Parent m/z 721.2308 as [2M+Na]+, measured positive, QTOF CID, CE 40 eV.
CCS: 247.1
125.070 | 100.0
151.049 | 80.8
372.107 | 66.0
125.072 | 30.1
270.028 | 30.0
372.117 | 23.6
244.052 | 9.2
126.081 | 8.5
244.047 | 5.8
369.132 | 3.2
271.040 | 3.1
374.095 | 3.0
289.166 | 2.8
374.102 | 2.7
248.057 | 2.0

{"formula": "C15H19N5O3S", "fragments": "244.052 C10H11N3NaOS+, 125.070 C4H10N2NaO+", "smiles": "CCNC(=O)CNC(=O)Nc1nnc(Cc2cccc(OC)c2)s1"}
